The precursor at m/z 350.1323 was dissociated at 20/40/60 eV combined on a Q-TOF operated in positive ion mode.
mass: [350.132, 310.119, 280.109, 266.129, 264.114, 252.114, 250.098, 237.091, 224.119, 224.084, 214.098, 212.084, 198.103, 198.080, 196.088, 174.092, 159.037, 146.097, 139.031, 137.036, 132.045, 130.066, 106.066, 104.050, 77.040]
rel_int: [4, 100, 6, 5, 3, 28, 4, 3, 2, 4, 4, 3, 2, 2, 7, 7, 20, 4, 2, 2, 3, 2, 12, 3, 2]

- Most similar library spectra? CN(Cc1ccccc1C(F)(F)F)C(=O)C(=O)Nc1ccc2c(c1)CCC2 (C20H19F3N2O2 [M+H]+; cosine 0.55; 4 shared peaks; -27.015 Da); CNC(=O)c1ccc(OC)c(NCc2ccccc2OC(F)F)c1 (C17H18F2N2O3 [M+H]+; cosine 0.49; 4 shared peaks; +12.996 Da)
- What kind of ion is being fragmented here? [M+H]+
- Formula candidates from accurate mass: C17H17F2N3O3 (+3.5 ppm), C9H25ClN5O5P (-9.1 ppm), C15H17ClFN7 (+9.2 ppm), C10H25Cl2N5O4 (-9.6 ppm); 75 CHNOPSFCl formulas within 10 ppm
- Write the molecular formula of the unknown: C17H17F2N3O3
- Annotated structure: Cn1ncc(C(=O)OCC2CC(=O)N(c3ccccc3)C2)c1C(F)F
